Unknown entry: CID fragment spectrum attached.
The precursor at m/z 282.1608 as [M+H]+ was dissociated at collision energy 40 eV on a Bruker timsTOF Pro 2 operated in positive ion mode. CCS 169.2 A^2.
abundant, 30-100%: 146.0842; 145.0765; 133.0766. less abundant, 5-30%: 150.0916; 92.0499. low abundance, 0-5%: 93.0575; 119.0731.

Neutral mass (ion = [M+H]+): 282.1608 - 1.0073 = 281.1535 Da.
14 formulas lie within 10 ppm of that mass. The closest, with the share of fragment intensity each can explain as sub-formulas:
C14H20FN3O2 -1.5 ppm, 100%
C17H19N3O +2.5 ppm, 100%
C7H17F2N9O +4.0 ppm, 98%
C10H16FN9 +8.0 ppm, 97%
C14H23N3OS -9.5 ppm, 100%
Fragment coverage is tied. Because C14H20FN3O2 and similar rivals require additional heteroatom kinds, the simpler C17H19N3O is chosen (+2.5 ppm; RDBE 10).
Fragment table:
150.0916 C9H12NO+, loss of C8H8N2
146.0842 C9H10N2+, loss of C8H10NO
145.0765 C9H9N2+, loss of C8H11NO
133.0766 C8H9N2+, loss of C9H11NO
92.0499 C6H6N+, loss of C11H14N2O
Observed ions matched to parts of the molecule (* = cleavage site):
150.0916 *CNc1ccc(CCO)cc1
146.0842 *Cc1cnc2cc(C)ccn12
145.0765 *Cc1cnc2cc(C)ccn12
133.0766 *c1cnc2cc(C)ccn12
Record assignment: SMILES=c1cc(CCO)ccc1NCc1cnc2cc(C)ccn12; formula=C17H19N3O
